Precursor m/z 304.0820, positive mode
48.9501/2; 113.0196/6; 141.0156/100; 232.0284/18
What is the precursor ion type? [M+H]+. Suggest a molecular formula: C13H15F2NO3S. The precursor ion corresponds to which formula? C13H16F2NO3S+. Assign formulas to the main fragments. 141.0156 C7H3F2O+; 113.0196 C6H3F2+. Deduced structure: CC1C(C)S(=O)(=O)CCN1C(=O)c1cc(F)cc(F)c1. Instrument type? Bruker timsTOF Pro 2. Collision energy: 20 eV. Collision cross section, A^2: 161.6.
